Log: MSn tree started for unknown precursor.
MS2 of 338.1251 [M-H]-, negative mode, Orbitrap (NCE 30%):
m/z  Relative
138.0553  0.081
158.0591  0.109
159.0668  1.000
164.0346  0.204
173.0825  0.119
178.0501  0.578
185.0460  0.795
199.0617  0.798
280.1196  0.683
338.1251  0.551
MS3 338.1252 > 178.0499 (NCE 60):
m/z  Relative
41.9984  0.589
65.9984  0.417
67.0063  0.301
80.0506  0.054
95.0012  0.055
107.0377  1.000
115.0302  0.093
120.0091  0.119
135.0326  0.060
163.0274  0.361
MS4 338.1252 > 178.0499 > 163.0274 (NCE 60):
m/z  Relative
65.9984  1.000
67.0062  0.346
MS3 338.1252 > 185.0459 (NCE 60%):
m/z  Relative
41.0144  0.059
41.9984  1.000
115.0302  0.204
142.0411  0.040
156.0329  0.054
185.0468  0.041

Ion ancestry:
C17H16N5O3- -(C8H8N4)-> C9H8NO3- -(CH3)-> C8H5NO3-
C17H16N5O3- -(C8H11NO2)-> C9H5N4O-
Formula: C17H17N5O3
Smiles: COc1cn(CC(=O)Nc2cccc(-c3ncn[nH]3)c2)c(C)cc1=O
